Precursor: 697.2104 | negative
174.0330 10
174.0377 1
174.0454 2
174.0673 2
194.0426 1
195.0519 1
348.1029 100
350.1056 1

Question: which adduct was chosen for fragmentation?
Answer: [2M-H]-
Question: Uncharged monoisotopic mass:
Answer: 349.1096
Question: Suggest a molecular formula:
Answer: C16H19N3O4S
Question: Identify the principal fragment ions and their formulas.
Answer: 174.0330 C5H8N3O2S-
Question: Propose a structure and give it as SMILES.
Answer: C(C)n1cc(NS(=O)(=O)c2cc(C(=O)O)cc3c2CCCC3)cn1
Question: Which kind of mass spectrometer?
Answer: Bruker timsTOF Pro 2
Question: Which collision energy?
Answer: 40 eV
Question: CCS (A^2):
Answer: 247.9
